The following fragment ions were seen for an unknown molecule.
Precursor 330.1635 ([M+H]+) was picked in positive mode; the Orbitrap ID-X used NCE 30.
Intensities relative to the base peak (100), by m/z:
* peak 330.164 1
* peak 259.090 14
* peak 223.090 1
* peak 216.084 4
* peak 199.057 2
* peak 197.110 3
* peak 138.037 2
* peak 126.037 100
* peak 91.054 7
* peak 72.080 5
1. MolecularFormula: C18H23N3OS
2. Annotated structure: O=C(NCc1ccccc1)NCC(c1ccsc1)N1CCCC1
